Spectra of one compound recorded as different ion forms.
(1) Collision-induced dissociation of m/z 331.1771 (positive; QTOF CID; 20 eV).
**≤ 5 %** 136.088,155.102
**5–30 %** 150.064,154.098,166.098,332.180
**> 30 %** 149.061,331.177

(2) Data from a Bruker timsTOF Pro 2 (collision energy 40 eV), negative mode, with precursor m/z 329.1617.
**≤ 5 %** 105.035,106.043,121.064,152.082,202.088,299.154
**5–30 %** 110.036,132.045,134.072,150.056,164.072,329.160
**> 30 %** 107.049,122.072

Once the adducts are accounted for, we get 330.1698 from 331.1771 as [M+H]+; 330.1690 from 329.1617 as [M-H]-.
Formula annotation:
C17H22N4O3
Fragment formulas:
from the [M+H]+ precursor, 166.098 C8H12N3O+; 154.098 C7H12N3O+; 149.061 C9H9O2+
Structure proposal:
COc1cc(C)ccc1C(=O)NCC1CCOC1c1nnc(C)[nH]1
Name:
2-methoxy-4-methyl-N-{[(2S,3S)-2-(5-methyl-4H-1,2,4-triazol-3-yl)oxolan-3-yl]methyl}benzamide
